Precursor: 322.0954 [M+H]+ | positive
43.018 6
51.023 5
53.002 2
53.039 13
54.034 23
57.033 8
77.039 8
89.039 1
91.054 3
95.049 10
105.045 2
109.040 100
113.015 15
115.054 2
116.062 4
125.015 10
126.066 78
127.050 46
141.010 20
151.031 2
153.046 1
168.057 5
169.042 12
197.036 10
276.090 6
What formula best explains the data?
C15H16ClN3O3
Any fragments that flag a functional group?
125.015 = chlorobenzyl; 77.039 = phenyl
Substructures:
carboxylic acid, amide, benzene ring, pyrazole, aryl chloride
Best-matching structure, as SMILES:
CCC(NC(=O)c1cc(C)[nH]n1)(C(=O)O)c1ccc(Cl)cc1
Instrument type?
Orbitrap ID-X, MSn scans merged into one pseudo-MS2
Energy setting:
NCE 15/20/40/60 merged
